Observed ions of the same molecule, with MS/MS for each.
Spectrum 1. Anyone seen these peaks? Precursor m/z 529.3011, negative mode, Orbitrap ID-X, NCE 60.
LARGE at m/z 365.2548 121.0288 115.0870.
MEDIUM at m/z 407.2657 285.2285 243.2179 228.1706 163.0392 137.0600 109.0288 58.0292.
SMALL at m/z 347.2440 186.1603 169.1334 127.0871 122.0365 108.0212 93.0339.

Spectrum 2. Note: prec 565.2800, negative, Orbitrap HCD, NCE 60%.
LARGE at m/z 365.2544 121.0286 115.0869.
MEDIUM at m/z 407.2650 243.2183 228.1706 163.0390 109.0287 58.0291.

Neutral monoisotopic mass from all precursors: 530.3084 from 529.3011 as [M-H]-; 530.3106 from 565.2800 as [M+Cl]-.
{"formula": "C28H42N4O6", "fragments": "from the [M+Cl]- precursor, 407.2650 C21H35N4O4-; 365.2544 C19H33N4O3-; 243.2183 C12H27N4O-", "class": "Benzenoids / Phenols", "smiles": "c1(CCC(=O)NCCCNCCCCN(CCCN)C(=O)CCc2ccc(O)c(O)c2)ccc(O)c(O)c1", "name": "Kukoamine B", "reported_from": "Solanum tuberosum, Lycium chinense"}
